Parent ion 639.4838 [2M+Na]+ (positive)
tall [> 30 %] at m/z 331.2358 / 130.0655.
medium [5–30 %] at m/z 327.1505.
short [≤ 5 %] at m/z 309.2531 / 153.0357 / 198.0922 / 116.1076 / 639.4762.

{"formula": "C18H32N2O2", "rdbe": "4", "smiles": "O=C(NCCC1CC(O)C1)NC1CCC2(CCCCC2)CC1", "instrument": "Bruker timsTOF Pro 2", "collision_energy": "stepped 20/40/60 eV", "ccs": "266.6"}
